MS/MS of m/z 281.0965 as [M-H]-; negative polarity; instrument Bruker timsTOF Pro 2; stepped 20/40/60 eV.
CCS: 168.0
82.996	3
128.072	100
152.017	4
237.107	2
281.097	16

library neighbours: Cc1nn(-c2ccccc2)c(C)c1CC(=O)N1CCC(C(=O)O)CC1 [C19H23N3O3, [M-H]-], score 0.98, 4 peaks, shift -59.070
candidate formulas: C13H18N2O3S (-0.1 ppm), C14H11FN6 (+3.0 ppm), C10H16F2N2O5 (+3.7 ppm), C10H19FN2O4S (-4.2 ppm); 33 CHNOPSFCl formulas within 10 ppm
formula: C13H18N2O3S
fragments: 152.017 C7H6NOS-, 128.072 C6H10NO2-
groups: carboxylic acid, amide, pyrrolidine, thiazole
smiles: Cc1nc(CCC(=O)N2CCCC2(C)C(=O)O)cs1
